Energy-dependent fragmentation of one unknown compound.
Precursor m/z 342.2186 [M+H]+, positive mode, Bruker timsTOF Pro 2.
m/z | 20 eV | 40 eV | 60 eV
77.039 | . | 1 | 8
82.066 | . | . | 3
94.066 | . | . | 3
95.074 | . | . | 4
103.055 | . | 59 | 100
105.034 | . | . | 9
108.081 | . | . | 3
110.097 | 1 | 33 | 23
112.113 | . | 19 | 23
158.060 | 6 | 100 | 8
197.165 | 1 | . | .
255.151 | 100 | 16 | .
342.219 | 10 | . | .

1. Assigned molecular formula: C20H27N3O2
2. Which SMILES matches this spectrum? c1ccc(-c2cnc(CN3CCC(CN4CCOCC4)CC3)o2)cc1
